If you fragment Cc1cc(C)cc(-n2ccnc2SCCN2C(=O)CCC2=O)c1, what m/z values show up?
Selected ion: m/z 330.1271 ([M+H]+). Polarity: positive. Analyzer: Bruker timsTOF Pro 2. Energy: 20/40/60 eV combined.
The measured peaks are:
tall (>30%): 126.056 / 330.127. medium (5-30%): 98.061 / 205.080. short (<5%): 203.064.
